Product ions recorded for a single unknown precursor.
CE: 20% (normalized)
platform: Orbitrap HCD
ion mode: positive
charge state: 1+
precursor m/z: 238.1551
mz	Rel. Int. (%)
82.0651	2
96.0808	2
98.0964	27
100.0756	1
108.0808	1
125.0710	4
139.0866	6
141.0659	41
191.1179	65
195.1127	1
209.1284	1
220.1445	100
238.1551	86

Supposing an [M+H]+ ion, M works out to 238.1551 - 1.0073 = 237.1478 Da.
5 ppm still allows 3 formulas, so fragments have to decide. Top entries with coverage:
C12H19N3O2 +0.4 ppm, 100%
C7H20ClN7 +4.0 ppm, 11%
C9H20FN3O3 -4.4 ppm, 11%
The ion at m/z 220.1445 discriminates the candidates: C12H19N3O2 gives C12H18N3O+, while C7H20ClN7 offers no subformula.
The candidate C12H19N3O2 wins on explained fragment intensity; error +0.4 ppm, RDBE 5.
Going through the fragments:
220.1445 C12H18N3O+, loss of water (H2O)
191.1179 C11H15N2O+, loss of CH5NO
141.0659 C6H9N2O2+, loss of C6H11N
139.0866 C7H11N2O+, loss of C5H9NO
98.0964 C6H12N+, loss of C6H8N2O2
Spectrum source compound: CCn1cc2c(n1)C(O)CC1(CCNCC1)O2, C12H19N3O2.
